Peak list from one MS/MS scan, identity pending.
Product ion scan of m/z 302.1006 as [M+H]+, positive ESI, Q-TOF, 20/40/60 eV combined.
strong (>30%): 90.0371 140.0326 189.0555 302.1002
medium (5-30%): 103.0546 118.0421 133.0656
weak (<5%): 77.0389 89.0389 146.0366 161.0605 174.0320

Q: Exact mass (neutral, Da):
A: 301.0926
Q: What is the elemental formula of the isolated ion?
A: C14H15F3NO3+
Q: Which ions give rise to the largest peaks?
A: 189.0555 C11H9O3+, 140.0326 C4H5F3NO+, 103.0546 C8H7+, 77.0389 C6H5+
Q: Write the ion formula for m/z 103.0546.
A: C8H7+
Q: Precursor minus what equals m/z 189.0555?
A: C3H6F3N
Q: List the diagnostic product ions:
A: 77.0389 = phenyl
Q: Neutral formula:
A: C14H14F3NO3
Q: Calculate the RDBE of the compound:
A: 7
Q: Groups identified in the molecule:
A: amide; methoxy; benzene ring; furan; trifluoromethyl
Q: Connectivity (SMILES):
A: COc1cccc2c(C)c(C(=O)N(C)CC(F)(F)F)oc12
